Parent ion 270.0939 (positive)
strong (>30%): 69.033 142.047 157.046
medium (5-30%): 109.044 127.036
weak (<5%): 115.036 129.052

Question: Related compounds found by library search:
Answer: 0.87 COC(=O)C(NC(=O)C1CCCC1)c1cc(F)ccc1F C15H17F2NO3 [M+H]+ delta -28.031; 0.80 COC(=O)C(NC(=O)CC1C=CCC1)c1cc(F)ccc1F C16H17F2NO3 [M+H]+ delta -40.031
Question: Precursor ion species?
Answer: [M+H]+
Question: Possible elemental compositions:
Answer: C13H13F2NO3 (+1.0 ppm), C9H12FN7S (+2.7 ppm), C8H17ClFN5S (-4.1 ppm), C9H20NO4PS (+5.8 ppm), C19H11NO (+9.5 ppm); 23 CHNOPSFCl formulas within 10 ppm
Question: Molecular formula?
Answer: C13H13F2NO3
Question: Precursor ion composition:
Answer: C13H14F2NO3+
Question: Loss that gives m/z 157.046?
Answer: C5H7NO2
Question: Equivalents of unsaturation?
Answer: 7
Question: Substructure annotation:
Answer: ester, amide, methoxy, benzene ring, aryl fluoride
Question: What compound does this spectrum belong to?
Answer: methyl 2-(cyclopropylformamido)-2-(2,5-difluorophenyl)acetate
Question: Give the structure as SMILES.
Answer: COC(=O)C(NC(=O)C1CC1)c1cc(F)ccc1F
Question: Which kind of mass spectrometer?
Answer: Bruker timsTOF Pro 2
Question: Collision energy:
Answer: 40 eV
Question: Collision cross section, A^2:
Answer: 154.9
